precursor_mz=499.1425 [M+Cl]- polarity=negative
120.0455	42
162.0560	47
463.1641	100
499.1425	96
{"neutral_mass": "464.1728", "formula": "C24H25ClN6O2", "fragments": "463.1641 C24H24ClN6O2-; 162.0560 C9H8NO2-; 120.0455 C7H6NO-", "groups": "amide, tertiary amine, aniline nitrogen, benzene ring, piperazine, pyrimidine, aryl chloride", "smiles": "C=CC(=O)Nc1cccc(Oc2nc(Nc3ccc(N4CCN(C)CC4)cc3)ncc2Cl)c1", "instrument": "Orbitrap ID-X, MSn scans merged into one pseudo-MS2", "collision_energy": "NCE 15/20/40/60 merged"}
